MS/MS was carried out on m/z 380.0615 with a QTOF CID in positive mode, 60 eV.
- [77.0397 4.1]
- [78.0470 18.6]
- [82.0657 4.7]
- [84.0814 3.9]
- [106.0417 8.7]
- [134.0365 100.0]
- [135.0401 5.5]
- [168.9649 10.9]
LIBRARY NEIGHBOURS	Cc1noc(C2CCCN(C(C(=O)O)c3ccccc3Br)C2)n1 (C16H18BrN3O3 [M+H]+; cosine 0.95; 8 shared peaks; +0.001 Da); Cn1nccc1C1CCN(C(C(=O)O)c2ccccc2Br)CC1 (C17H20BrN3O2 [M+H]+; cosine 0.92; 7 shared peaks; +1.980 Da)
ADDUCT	[M+H]+
FORMULA	C16H18BrN3O3
SMILES	Cc1noc(C2CCN(C(C(=O)O)c3ccccc3Br)CC2)n1
